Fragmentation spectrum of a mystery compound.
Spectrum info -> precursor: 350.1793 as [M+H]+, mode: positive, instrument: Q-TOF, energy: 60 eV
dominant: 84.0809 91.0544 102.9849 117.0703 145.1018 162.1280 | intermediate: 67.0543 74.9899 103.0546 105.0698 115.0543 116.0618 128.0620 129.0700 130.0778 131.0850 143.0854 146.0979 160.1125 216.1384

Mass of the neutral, [M+H]+ basis: 350.1793 - 1.0073 = 349.1720 Da
At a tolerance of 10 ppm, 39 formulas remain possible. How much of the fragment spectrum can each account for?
C17H21F2N5O +1.7 ppm, 91%
C19H27NO3S +2.5 ppm, 97%
C13H28N5O2PS +5.4 ppm, 91%
C12H24FN7O2S +6.9 ppm, 94%
C19H24FNO4 +8.8 ppm, 91%
We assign C19H27NO3S, which fits the MS/MS peaks best (+2.5 ppm; RDBE = 7).
Fragment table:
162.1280 C11H16N+, loss of C8H12O3S
145.1018 C11H13+, loss of C8H15NO3S
117.0703 C9H9+, loss of C10H19NO3S
91.0544 C7H7+, loss of C12H21NO3S; benzyl/tropylium
84.0809 C5H10N+, loss of C14H18O3S; tetrahydropyridinium (piperidine type)
Bond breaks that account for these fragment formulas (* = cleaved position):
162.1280 *N1CCC(c2ccccc2)CC1
145.1018 *CCC(CC*)c1ccccc1
91.0544 *C(*)c1ccccc1
84.0809 *C1CCN(*)CC1
What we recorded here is 3-(cyclopentanesulfonyl)-1-(4-phenylpiperidin-1-yl)propan-1-one, with formula C19H27NO3S and SMILES O=C(CCS(=O)(=O)C1CCCC1)N1CCC(c2ccccc2)CC1.
